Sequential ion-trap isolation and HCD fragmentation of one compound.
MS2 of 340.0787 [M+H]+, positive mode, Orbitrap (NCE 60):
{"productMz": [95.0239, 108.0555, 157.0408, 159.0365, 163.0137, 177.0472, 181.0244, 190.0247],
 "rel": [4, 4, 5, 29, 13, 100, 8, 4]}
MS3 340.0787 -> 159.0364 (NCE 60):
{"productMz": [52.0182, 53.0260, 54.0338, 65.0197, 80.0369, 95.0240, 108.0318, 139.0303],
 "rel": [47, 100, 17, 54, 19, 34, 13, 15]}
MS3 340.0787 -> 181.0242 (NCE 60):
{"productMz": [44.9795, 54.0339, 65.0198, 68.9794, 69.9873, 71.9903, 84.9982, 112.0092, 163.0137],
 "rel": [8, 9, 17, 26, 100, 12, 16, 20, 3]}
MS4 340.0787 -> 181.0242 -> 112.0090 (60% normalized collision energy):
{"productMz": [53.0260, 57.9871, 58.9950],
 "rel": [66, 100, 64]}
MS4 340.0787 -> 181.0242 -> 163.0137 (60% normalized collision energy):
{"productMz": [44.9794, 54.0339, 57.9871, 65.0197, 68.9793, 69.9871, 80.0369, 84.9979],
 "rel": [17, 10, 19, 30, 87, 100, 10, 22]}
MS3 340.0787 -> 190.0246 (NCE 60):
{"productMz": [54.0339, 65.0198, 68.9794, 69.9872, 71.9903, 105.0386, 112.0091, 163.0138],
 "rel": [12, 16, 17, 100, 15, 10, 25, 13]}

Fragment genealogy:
C12H12F2N7OS+ -(C6H7N5S)-> C6H5F2N2O+
Q: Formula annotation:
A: C12H11F2N7OS
Q: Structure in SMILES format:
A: Cn1cc(-c2nsc(NC(=O)c3ccn(CC(F)F)n3)n2)cn1
